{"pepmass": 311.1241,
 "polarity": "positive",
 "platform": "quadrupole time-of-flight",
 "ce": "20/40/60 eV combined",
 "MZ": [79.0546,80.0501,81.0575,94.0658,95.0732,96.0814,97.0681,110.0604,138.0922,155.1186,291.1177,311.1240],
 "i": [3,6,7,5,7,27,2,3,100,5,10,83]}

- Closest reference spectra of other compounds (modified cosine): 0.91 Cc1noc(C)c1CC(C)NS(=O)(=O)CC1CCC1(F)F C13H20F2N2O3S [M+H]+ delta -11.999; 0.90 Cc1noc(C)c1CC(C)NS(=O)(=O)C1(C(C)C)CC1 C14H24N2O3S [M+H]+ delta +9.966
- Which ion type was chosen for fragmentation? [M+H]+
- Elemental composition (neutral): C12H20F2N2O3S
- Major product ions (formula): 291.1177 C12H20FN2O3S+; 96.0814 C6H10N+; 81.0575 C5H7N+
- Connectivity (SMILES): Cc1noc(C)c1CC(C)NS(=O)(=O)CCC(C)(F)F
